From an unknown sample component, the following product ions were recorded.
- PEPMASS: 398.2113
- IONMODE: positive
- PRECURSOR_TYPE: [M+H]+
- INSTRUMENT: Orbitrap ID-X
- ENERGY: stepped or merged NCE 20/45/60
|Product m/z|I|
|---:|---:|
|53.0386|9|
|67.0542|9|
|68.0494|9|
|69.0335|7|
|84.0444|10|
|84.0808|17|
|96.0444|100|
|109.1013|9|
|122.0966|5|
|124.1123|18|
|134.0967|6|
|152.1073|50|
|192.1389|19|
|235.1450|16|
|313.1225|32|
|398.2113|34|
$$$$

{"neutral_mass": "397.2035", "precursor_ion": "C19H32N3O4S+", "fragments": "313.1225 C14H21N2O4S+, 192.1389 C12H18NO+, 152.1073 C9H14NO+, 124.1123 C8H14N+, 96.0444 C5H6NO+", "neutral_losses": "C5H11N (piperidine) to 313.1225", "diagnostic_ions": "84.0808 = tetrahydropyridinium (piperidine type)", "formula": "C19H31N3O4S", "rdbe": "6", "class": "Pyrrolidines / N-acylpyrrolidines", "groups": "amide; lactam; tertiary amine; sulfonamide; piperidine; pyrrolidine", "smiles": "CS(=O)(=O)N1C(=O)C(C(C)C)C2C1CCN2C(=O)C=CCN1CCCCC1"}
